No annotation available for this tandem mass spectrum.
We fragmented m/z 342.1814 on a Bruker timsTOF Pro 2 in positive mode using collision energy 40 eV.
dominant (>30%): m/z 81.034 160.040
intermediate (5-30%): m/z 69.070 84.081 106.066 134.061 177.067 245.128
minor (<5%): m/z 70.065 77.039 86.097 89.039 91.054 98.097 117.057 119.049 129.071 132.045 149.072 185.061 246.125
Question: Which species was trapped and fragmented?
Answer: [M+H]+
Question: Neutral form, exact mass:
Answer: 341.1739
Question: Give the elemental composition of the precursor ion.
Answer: C19H24N3O3+
Question: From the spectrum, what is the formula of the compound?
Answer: C19H23N3O3
Question: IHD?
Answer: 10
Question: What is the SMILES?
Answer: CC1CC(NC(=O)NCc2cccc(C(=O)NCc3ccco3)c2)C1
